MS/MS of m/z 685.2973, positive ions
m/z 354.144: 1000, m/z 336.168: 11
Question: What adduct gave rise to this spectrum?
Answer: [2M+Na]+
Question: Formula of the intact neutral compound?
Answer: C17H21N3O4
Question: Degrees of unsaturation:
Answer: 9
Question: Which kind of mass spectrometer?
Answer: Bruker timsTOF Pro 2
Question: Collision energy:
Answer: stepped 20/40/60 eV
Question: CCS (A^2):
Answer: 242.4
